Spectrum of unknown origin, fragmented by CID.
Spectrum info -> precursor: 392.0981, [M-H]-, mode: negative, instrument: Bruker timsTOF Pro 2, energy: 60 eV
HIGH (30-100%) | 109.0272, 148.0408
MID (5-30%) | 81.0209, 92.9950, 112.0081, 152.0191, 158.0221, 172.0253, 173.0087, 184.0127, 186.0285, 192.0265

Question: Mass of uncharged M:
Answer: 393.1049
Question: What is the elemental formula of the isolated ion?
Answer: C17H13F3N5O3-
Question: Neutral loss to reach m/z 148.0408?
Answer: C9H7F3N4O
Question: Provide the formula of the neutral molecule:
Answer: C17H14F3N5O3
Question: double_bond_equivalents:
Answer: 12
Question: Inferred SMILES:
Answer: COc1ccc(-n2ncc(C(=O)Nc3cc(C)ccc3O)c2C(F)(F)F)nn1
